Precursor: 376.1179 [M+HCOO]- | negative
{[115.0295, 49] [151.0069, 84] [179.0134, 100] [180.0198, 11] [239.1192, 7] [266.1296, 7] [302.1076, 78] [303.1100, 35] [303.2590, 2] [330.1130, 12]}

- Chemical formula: C16H18ClN5O
- Deduce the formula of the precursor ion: C17H19ClN5O3-
- What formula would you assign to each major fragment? 330.1130 C16H17ClN5O-; 179.0134 C7H4ClN4-
- Best-matching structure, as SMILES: O=C(NC12CCC(CC1)CC2)c1ccc(-n2cnnn2)cc1Cl
- Instrument: Bruker timsTOF Pro 2
- CE: 40 eV
- CCS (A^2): 186.5
